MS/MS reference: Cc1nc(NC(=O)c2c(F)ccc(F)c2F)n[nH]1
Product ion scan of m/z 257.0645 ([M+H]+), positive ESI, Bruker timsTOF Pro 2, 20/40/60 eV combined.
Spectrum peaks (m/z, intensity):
```
81.0141 140
131.0109 279 <C6H2F3+>
159.0069 999 <C7H2F3O+>
257.0651 85 <C10H8F3N4O+>
```
